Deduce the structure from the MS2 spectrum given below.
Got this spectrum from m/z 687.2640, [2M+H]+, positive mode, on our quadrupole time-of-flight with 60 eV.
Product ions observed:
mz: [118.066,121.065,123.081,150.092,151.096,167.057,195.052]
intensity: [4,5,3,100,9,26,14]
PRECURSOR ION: C32H35N10O8+
FORMULA: C16H17N5O4
SMILES: COc1cccc(CC(N)c2nc(-c3cn(C)c(=O)[nH]c3=O)no2)c1
NAME: 5-{5-[1-amino-2-(3-methoxyphenyl)ethyl]-1,2,4-oxadiazol-3-yl}-1-methyl-1,2,3,4-tetrahydropyrimidine-2,4-dione
